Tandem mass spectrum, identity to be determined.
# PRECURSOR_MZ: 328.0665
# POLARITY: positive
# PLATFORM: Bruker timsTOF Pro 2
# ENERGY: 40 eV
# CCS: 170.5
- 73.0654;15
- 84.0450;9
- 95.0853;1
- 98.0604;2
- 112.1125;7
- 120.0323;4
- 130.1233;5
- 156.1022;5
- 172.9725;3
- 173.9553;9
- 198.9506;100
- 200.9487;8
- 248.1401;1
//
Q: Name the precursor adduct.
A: [M+H]+
Q: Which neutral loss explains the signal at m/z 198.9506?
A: C7H15NO
Q: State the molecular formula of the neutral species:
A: C13H18BrN3O2
Q: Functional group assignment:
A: urea; pyridine; morpholine; aryl bromide
Q: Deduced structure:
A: CC1CN(C(=O)Nc2ccncc2Br)CC(C)(C)O1
